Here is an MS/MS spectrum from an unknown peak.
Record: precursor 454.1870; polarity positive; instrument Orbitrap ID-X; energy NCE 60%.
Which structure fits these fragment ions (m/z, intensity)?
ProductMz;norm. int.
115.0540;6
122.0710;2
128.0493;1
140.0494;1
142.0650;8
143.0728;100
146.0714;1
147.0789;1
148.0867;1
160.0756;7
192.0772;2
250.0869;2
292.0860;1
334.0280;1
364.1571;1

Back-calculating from [M+H]+, 454.1870 - 1.0073 yields a neutral mass of 453.1797 Da.
5 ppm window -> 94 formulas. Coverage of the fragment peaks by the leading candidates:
C18H27N7O5S +0.6 ppm, 99%
C26H23N5O3 -0.8 ppm, 99%
C17H25FN9O3P -1.1 ppm, 99%
Candidate C26H23N5O3 preferred (-0.8 ppm, RDBE 18); candidates such as C18H27N7O5S achieve the same coverage only with more heteroatom kinds.
Main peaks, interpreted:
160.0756 C10H10NO+, loss of C16H14N4O2
143.0728 C10H9N+, loss of C16H15N4O3
142.0650 C10H8N+, loss of C16H16N4O3
Candidate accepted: COc1ccc(NC(=O)c2cc(C)nc3cc(C)nn23)cc1OCc1ccc2ccccc2n1, C26H23N5O3.
